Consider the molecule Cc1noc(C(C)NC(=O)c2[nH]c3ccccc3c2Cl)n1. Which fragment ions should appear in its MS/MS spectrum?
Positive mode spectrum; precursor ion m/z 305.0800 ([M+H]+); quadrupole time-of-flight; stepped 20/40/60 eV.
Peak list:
(123.000 37) / (150.011 41) C8H5ClN+ / (154.061 2) C6H8N3O2+ / (178.006 100) C9H5ClNO+ / (221.048 2) C11H10ClN2O+
Collision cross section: 167.3
